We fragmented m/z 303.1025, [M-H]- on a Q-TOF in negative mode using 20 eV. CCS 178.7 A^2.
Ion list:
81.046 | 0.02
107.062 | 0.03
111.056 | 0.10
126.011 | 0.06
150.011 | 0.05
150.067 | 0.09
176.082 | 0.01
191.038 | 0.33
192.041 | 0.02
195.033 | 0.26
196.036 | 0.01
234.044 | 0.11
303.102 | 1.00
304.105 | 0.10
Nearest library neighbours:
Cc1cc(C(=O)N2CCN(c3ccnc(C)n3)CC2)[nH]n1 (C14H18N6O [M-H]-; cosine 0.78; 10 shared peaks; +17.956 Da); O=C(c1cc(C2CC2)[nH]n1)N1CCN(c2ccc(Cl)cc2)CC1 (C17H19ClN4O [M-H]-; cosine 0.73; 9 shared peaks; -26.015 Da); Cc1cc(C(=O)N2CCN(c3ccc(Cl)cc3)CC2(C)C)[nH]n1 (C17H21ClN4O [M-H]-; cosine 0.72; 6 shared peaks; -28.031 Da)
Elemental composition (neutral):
C15H17ClN4O
Top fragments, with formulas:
195.033 C9H8ClN2O-, 191.038 C10H8ClN2-, 111.056 C5H7N2O-
Name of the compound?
1-(3-chlorophenyl)-4-(3-methyl-1H-pyrazole-5-carbonyl)piperazine
Resolved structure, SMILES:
Cc1cc(C(=O)N2CCN(c3cccc(Cl)c3)CC2)[nH]n1
